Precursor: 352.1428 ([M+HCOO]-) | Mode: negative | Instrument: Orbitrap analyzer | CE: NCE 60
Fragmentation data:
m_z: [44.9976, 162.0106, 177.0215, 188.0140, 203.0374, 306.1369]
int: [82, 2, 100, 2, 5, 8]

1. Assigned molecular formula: C16H22ClN3O
2. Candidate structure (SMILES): CC(CCCNCCO)Nc1ccnc2cc(Cl)ccc12
3. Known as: Cletoquine
